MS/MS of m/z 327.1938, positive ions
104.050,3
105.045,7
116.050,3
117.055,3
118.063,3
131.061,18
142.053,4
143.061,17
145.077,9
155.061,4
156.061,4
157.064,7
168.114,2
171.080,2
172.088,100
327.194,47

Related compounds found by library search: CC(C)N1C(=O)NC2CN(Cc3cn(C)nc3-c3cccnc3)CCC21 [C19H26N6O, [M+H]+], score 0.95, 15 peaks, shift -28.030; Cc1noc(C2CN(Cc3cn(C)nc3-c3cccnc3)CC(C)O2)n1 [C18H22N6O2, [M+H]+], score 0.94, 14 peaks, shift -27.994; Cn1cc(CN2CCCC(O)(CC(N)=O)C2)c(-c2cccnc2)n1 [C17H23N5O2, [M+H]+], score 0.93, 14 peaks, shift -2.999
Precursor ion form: [M+H]+
Q: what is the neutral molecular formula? C17H22N6O
Calculated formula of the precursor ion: C17H23N6O+
Can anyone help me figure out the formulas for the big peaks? 172.088 C10H10N3+; 143.061 C9H7N2+; 142.053 C9H6N2+; 131.061 C8H7N2+; 105.045 C6H5N2+
SMILES: CN1C(=O)NC2CN(Cc3cn(C)nc3-c3cccnc3)CCC21
Instrument: Bruker timsTOF Pro 2
Collision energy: 20/40/60 eV combined
Collision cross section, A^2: 171.3
